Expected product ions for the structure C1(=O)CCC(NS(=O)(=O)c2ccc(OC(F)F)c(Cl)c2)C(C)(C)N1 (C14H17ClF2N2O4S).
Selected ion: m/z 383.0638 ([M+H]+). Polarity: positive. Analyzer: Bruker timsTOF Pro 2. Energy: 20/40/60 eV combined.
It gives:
{"peaks": [[81.0705, 13, "C6H9+"], [82.0658, 7, "C5H8N+"], [83.0859, 9, "C6H11+"], [84.0814, 31, "C5H10N+"], [98.0968, 16, "C6H12N+"], [108.9844, 11, "C6H2Cl+"], [109.0651, 17, "C7H9O+"], [110.0608, 29], [124.0760, 20, "C7H10NO+"], [125.0839, 43, "C7H11NO+"], [126.0915, 44, "C7H12NO+"], [128.9905, 56, "C6H3ClF+"], [142.1104, 23, "C7H14N2O+"], [156.9966, 17], [176.9916, 25], [192.9863, 6], [204.9979, 37], [240.9535, 63, "C7H4ClF2O3S+"], [366.0377, 100, "C14H15ClF2NO4S+"], [383.0641, 85, "C14H18ClF2N2O4S+"]]}
